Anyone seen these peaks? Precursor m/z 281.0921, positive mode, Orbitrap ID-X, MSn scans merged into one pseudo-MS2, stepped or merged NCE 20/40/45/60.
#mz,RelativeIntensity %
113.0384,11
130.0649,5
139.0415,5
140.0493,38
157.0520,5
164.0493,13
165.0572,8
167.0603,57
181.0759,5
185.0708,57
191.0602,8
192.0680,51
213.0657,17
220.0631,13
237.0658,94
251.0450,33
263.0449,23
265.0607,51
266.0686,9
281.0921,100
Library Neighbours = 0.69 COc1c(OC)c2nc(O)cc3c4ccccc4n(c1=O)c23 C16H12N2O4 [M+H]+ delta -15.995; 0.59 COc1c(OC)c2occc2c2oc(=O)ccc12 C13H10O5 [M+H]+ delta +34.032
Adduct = [M+H]+
Candidate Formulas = C16H12N2O3 (+0.1 ppm), C8H13F5N2O3 (+0.7 ppm), C13H16ClF3O (+2.3 ppm), C12H16F3O2P (+2.9 ppm), C13H13FN2O4 (-4.0 ppm); 19 CHNOPSFCl formulas within 5 ppm
Formula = C16H12N2O3
Fragments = 265.0607 C15H9N2O3+; 237.0658 C14H9N2O2+; 192.0680 C13H8N2+
Rdbe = 12
Np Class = Alkaloids; Tryptophan alkaloids
Smiles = COc1c(OC)c2nccc3c4ccccc4n(c1=O)c23
Name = 4,5-DIMETHOXYCANTHIN-6-ONE
